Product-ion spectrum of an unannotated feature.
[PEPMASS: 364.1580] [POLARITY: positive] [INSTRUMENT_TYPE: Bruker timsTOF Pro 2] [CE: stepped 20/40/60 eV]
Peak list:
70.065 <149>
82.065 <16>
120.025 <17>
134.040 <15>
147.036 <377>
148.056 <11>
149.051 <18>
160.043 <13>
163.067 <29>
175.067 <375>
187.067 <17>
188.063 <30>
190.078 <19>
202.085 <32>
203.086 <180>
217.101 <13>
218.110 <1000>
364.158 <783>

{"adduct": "[M+H]+", "formula": "C20H18FN5O", "groups": "tertiary amine; aniline nitrogen; nitrile; benzene ring; piperazine; pyrimidine; aryl fluoride", "smiles": "N#Cc1ccc(N2CCN(Cc3nc4ccccc4c(=O)[nH]3)CC2)c(F)c1", "name": "3-fluoro-4-{4-[(4-oxo-3,4-dihydroquinazolin-2-yl)methyl]piperazin-1-yl}benzonitrile"}
